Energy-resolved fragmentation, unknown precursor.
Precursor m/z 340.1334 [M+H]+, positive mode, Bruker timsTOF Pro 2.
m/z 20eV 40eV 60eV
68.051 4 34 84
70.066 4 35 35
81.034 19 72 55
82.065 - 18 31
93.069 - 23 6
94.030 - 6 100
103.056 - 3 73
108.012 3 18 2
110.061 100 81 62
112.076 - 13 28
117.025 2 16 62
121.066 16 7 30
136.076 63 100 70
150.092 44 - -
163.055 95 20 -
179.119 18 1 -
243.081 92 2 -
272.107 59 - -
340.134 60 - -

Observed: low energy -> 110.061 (C6H8NO+) base peak; high energy -> 94.030 (C5H4NO+) base peak.
{"fragments": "272.107 C11H18N3O3S+; 243.081 C10H15N2O3S+; 136.076 C8H10NO+; 121.066 C8H9O+; 117.025 C4H7NOS+; 112.076 C6H10NO+; 110.061 C6H8NO+; 108.012 C2H6NO2S+", "formula": "C15H21N3O4S", "name": "N-[(3,5-dimethyl-1,2-oxazol-4-yl)methyl]-2-(furan-2-yl)-N-methylpyrrolidine-1-sulfonamide", "smiles": "Cc1noc(C)c1CN(C)S(=O)(=O)N1CCCC1c1ccco1"}
